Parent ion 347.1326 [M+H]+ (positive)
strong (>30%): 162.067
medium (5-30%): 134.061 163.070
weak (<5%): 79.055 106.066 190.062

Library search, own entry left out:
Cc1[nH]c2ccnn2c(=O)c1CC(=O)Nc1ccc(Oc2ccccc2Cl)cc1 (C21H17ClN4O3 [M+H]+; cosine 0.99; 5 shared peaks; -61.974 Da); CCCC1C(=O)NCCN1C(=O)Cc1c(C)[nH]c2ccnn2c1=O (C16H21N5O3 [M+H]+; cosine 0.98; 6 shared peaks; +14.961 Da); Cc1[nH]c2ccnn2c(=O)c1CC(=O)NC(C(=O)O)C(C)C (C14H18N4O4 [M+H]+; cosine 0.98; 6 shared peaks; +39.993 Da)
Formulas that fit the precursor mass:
C17H16F2N4O2 (+3.4 ppm), C11H19ClN8O3 (-4.5 ppm), C20H23FS2 (+8.1 ppm), C13H27FO5S2 (-8.9 ppm); 77 CHNOPSFCl formulas within 10 ppm
Which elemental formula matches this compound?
C17H16F2N4O2
What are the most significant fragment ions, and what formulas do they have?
162.067 C8H8N3O+
Determine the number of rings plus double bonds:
11
functional_groups:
amide; benzene ring; pyrazole; pyrimidine; aryl fluoride
Identify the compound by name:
N-[2-(3,5-difluorophenyl)ethyl]-2-{5-methyl-7-oxo-4H,7H-pyrazolo[1,5-a]pyrimidin-6-yl}acetamide
Structural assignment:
Cc1[nH]c2ccnn2c(=O)c1CC(=O)NCCc1cc(F)cc(F)c1
MS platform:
Bruker timsTOF Pro 2
Energy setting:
40 eV
CCS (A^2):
167.4
